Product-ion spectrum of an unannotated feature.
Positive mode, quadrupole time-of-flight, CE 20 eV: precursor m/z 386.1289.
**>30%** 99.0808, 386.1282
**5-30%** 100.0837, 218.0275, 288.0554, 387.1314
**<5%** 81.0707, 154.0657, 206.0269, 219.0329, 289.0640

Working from [M+H]+: M = 386.1289 - 1.0073 = 385.1216 Da.
Taking C18H19N5O3S from the 123 candidates at 10 ppm (+2.0 ppm error, RDBE 12).
Product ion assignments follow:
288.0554 C12H10N5O2S+, loss of C6H10O
218.0275 C11H8NO2S+, loss of C7H12N4O
99.0808 C6H11O+, loss of C12H9N5O2S
81.0707 C6H9+, loss of C12H11N5O3S
The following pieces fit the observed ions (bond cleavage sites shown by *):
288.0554 *n1nnnc1CN1c2cccc3cccc(c23)S1(=O)=O
218.0275 *CN1c2cccc3cccc(c23)S1(=O)=O
99.0808 *CC1CCOCC1
Final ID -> C1COCCC1Cn1nnnc1CN1c2cccc3cccc(c23)S1(=O)=O | C18H19N5O3S
